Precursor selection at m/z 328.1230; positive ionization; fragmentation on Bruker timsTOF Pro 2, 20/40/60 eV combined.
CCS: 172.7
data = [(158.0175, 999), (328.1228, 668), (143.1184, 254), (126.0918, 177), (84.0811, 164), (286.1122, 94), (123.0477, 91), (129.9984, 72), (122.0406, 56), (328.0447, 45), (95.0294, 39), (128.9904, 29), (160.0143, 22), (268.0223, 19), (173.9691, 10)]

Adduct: [M+H]+
Fragments: 286.1122 C13H18ClFN3O+, 158.0175 C7H6ClFN+, 143.1184 C7H15N2O+, 126.0918 C7H12NO+, 84.0811 C5H10N+
Neutral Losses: C2H2O (ketene) to 286.1122
Formula: C15H19ClFN3O2
Rdbe: 7
Groups: amide; aniline nitrogen; benzene ring; piperidine; aryl fluoride; aryl chloride
Smiles: CC(=O)N1CCC(NC(=O)CNc2ccc(Cl)c(F)c2)CC1
